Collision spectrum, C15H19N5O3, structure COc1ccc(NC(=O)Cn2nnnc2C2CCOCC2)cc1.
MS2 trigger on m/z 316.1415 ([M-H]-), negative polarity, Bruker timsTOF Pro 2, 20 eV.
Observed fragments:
strong (>30%): 167.0942 [C7H11N4O-] 316.1423 [C15H18N5O3-] 153.0783 [C6H9N4O-]
medium (5-30%): 110.0618 [C6H8NO-]
weak (<5%): 301.1187 [C14H15N5O3-] 288.1359
CCS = 184.6
